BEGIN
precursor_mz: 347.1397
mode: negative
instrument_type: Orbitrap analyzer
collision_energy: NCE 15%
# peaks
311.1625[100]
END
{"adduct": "[M+Cl]-", "candidate_formulas": "C16H20N6O (+1.4 ppm), C14H25N4O2P (-3.9 ppm), C15H30ClFOS (+4.2 ppm); 15 CHNOPSFCl formulas within 5 ppm", "formula": "C16H20N6O", "fragments": "311.1625 C16H19N6O-"}
